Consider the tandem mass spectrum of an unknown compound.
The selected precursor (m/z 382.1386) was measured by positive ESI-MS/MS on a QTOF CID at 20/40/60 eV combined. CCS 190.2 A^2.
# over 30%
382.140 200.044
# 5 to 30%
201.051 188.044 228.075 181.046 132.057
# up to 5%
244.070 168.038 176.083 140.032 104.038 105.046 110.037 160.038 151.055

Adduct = [M+H]+
Fragments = 244.070 C10H9F3N3O+, 228.075 C10H9F3N3+, 200.044 C8H5F3N3+, 188.044 C7H5F3N3+
Formula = C18H18F3N3O3
Rdbe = 10
Groups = alcohol, benzene ring, pyridine, pyrazole, trifluoromethyl
Smiles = CCOc1ccc(OCC(O)Cn2nc(C(F)(F)F)c3cnccc32)cc1
